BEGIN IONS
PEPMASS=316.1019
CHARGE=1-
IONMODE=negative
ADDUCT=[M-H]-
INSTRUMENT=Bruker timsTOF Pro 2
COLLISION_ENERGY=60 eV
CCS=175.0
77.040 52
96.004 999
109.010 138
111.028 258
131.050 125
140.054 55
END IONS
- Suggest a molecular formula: C17H19NO3S
- DBE: 9
- Give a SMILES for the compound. CC(CNC(=O)CCc1ccc(C(=O)O)cc1)c1cccs1
- Assigned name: 4-(2-{[2-(thiophen-2-yl)propyl]carbamoyl}ethyl)benzoic acid
